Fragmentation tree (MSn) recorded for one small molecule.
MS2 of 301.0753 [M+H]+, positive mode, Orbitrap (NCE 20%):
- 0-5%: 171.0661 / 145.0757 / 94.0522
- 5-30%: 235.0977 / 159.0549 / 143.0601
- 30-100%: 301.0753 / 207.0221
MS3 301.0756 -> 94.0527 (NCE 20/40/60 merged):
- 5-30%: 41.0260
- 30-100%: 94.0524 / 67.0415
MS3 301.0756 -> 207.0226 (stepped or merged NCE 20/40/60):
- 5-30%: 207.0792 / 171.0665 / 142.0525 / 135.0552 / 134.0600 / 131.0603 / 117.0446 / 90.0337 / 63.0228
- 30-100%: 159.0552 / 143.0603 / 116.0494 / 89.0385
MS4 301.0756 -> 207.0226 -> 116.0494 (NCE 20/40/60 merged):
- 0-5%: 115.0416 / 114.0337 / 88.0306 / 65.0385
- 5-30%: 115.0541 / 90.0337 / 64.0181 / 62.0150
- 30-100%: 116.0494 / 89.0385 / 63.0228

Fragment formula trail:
C14H13N4O2S+ -(C9H7N2O2S)-> C5H6N2+
C14H13N4O2S+ -(C5H6N2)-> C9H7N2O2S+
formula: C14H12N4O2S
smiles: O=S(=O)(Nc1ccccn1)c1ccc(-n2cccn2)cc1
